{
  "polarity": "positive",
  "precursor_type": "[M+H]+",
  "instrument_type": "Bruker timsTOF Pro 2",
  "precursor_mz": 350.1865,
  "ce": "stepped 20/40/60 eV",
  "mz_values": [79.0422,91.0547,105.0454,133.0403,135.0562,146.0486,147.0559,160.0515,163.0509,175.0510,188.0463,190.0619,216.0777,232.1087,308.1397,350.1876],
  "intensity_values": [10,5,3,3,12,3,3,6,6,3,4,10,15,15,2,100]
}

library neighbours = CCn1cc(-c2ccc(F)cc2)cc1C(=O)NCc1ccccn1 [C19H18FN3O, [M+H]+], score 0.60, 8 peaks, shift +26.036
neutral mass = 349.1790
candidate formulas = C21H23N3O2 (+0.6 ppm), C13H24F5N3O2 (+1.0 ppm), C16H26F3N3S (-2.1 ppm), C17H19N9 (+8.3 ppm), C10H23N9O5 (-8.6 ppm); 39 CHNOPSFCl formulas within 10 ppm
formula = C21H23N3O2
fragments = 232.1087 C12H14N3O2+, 216.0777 C11H10N3O2+, 190.0619 C9H8N3O2+, 135.0562 C7H7N2O+, 79.0422 C5H5N+
smiles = CCC(c1ccccc1)N(C(=O)c1coc(-c2cccnc2)n1)C(C)C
